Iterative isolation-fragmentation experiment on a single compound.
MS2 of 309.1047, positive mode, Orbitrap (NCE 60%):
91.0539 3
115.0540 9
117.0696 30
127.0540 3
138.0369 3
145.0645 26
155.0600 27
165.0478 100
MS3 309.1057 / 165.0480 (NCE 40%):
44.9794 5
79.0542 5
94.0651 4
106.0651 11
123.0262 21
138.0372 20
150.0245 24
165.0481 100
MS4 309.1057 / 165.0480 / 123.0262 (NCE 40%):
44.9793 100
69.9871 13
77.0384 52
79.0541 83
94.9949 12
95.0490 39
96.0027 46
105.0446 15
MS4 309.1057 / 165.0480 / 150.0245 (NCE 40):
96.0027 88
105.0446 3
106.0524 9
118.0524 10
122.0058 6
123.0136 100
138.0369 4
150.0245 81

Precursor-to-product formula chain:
C18H17N2OS+, minus C10H8O gives C8H9N2S+, minus CH2N2 gives C7H7S+
C18H17N2OS+, minus C10H8O gives C8H9N2S+, minus CH3 gives C7H6N2S+
Q: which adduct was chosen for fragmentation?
[M+H]+
Best-fit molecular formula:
C18H16N2OS
Putative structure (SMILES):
Cc1ccc2nc(NC(=O)C3CC3c3ccccc3)sc2c1
